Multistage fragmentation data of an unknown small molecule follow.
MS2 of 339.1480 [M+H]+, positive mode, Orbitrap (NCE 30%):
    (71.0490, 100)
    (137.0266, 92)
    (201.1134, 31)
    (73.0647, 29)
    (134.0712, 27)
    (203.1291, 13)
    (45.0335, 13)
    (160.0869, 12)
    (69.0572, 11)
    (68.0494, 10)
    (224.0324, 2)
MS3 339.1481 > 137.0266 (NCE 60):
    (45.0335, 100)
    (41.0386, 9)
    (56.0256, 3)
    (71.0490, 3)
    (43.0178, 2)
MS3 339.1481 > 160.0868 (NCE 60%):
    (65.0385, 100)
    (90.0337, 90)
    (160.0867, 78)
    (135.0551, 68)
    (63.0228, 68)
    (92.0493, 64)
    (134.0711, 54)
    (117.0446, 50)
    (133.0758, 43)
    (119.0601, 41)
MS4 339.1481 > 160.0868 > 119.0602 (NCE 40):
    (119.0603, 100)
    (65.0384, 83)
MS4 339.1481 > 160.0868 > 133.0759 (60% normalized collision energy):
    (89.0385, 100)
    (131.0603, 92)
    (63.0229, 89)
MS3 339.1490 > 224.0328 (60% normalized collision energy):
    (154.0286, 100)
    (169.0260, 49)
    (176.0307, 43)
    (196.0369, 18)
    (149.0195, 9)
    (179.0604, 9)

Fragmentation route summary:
C15H23N4O3S+ -(C11H14N4)-> C4H9O3S+
C15H23N4O3S+ -(C6H13NO3S)-> C9H10N3+ -(C2H3N)-> C7H7N2+
C15H23N4O3S+ -(C6H13NO3S)-> C9H10N3+ -(CHN)-> C8H9N2+
{"formula": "C15H22N4O3S", "smiles": "COCCCS(=O)(=O)N1CCN(c2nccc(C)c2C#N)CC1"}
